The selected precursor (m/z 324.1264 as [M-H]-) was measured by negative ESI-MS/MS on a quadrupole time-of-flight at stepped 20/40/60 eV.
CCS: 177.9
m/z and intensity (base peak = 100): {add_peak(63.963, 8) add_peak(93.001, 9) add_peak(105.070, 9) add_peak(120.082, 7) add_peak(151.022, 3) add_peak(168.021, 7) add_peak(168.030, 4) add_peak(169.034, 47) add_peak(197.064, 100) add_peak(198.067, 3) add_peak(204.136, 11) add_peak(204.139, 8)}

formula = C16H23NO4S
rdbe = 6
smiles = C(NC(=O)C(C)S(=O)(=O)c1ccc(C)cc1C)C1CCCO1
